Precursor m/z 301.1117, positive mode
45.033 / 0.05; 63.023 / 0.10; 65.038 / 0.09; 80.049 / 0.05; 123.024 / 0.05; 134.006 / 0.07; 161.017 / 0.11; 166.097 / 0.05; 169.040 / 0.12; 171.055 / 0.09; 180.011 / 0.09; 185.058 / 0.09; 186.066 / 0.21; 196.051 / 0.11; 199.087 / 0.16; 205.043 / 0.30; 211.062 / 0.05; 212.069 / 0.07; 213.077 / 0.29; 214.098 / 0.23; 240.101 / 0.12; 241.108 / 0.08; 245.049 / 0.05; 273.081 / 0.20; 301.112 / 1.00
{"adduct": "[M+H]+", "neutral_mass": "300.1045", "formula": "C15H16N4OS", "fragments": "273.081 C13H13N4OS+; 240.101 C13H12N4O+; 213.077 C11H9N4O+", "neutral_losses": "C2H4 (ethylene) to 273.081", "smiles": "CCOc1ccc(-c2ccc3nnc(SCC)n3n2)cc1", "instrument": "Orbitrap ID-X, MSn scans merged into one pseudo-MS2", "collision_energy": "merged NCE 20/30/40/45/60"}
